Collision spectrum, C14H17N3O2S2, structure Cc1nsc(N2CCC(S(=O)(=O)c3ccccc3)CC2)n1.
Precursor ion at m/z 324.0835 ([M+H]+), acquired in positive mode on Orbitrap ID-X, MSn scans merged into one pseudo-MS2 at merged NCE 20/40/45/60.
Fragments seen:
{"peak_mz": [55.029, 59.990, 74.006, 83.073, 87.001, 103.032, 114.037, 127.032, 128.027, 141.048, 182.075, 324.084], "RelativeIntensity": [7, 16, 5, 4, 10, 4, 10, 4, 47, 6, 40, 100], "label": ["", "", "", "C5H9N+", "C2H3N2S+", "", "", "C5H7N2S+", "C4H6N3S+", "C6H9N2S+", "C8H12N3S+", "C14H18N3O2S2+"]}
